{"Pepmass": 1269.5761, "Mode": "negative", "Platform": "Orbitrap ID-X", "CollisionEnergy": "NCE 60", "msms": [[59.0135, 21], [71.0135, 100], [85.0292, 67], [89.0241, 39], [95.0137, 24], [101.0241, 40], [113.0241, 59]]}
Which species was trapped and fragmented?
[M+HCOO]-
What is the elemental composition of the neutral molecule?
C57H92O28
Substructure-indicative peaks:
113.0241 = hexuronic-acid or hexose ring fragment, 59.0135 = acetate or sugar cross-ring ion
Index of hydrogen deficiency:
12
Molecular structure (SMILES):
CC1OC(OC2C(CO)OC(OC3CCC4(C)C(=CCC5C4CCC4(C)C5CC5OC6(CCC(C)(COC7OC(CO)C(O)C(O)C7O)O6)C(C)C54)C3)C(OC3OC(CO)C(O)C(OC4OC(CO)C(O)C(O)C4O)C3O)C2O)C(O)C(O)C1O
Where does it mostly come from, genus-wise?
Avena
